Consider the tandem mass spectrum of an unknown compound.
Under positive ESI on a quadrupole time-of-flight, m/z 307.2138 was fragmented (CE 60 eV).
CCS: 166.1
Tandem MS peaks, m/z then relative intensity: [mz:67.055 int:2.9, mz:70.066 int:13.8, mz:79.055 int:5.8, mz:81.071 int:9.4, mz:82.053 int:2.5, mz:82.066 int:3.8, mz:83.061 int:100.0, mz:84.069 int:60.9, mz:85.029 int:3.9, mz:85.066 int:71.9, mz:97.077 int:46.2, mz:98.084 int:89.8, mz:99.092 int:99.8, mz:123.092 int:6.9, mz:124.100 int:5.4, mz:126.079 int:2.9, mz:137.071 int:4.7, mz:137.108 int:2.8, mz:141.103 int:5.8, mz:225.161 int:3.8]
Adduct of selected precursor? [M+H]+
Top-ranked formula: C16H26N4O2
Proposed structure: C1CN(C)C(c2nccn2C)CN1C(=O)CC1CCCCO1
Library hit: 1-[4-methyl-3-(1-methyl-1H-imidazol-2-yl)piperazin-1-yl]-2-(oxan-2-yl)ethan-1-one
